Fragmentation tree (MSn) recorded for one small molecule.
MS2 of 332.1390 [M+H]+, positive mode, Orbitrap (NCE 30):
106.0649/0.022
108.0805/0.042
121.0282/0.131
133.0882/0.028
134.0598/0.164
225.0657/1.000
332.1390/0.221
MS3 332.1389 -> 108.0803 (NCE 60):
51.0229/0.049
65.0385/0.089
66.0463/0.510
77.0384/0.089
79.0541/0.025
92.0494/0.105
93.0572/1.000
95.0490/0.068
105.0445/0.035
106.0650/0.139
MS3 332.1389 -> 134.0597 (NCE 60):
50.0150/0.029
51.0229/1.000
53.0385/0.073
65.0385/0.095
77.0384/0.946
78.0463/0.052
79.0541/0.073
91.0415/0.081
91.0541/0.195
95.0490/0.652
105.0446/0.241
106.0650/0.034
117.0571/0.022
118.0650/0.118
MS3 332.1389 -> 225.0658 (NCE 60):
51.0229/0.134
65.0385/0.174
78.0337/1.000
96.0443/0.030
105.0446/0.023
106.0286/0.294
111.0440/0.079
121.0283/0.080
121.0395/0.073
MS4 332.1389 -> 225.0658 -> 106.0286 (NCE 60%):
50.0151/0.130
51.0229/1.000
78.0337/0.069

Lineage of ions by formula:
C20H18N3O2+ -(C13H8N2O2)-> C7H10N+
C20H18N3O2+ -(C12H10N2O)-> C8H8NO+
C20H18N3O2+ -(C7H9N)-> C13H9N2O2+ -(C7H5NO)-> C6H4NO+
- Which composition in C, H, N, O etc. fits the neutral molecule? C20H17N3O2
- Which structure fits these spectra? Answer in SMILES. CN(C(=O)c1ccc(NC(=O)c2ccncc2)cc1)c1ccccc1
